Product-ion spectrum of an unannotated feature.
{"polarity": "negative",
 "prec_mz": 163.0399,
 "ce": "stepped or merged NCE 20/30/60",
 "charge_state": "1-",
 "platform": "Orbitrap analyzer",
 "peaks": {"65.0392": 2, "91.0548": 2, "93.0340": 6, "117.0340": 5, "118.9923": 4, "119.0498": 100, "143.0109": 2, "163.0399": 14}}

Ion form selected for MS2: [M-H]-. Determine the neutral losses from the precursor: CO2 (carbon dioxide) to 119.0498, CH2O2 (formic acid (or H2O + CO)) to 117.0340. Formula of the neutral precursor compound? C9H8O3. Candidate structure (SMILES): O=C(O)C1Cc2ccccc2O1.
